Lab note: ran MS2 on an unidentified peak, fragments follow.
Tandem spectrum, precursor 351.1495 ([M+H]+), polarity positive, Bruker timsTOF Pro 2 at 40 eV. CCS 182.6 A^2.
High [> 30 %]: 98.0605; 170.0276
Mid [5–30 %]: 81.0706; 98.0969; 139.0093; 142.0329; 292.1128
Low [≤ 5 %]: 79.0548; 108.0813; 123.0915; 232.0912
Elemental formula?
C16H22N4O3S
Structure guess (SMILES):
COCc1nc(C)c(-c2nc(C3(NC(C)=O)CCCCC3)no2)s1
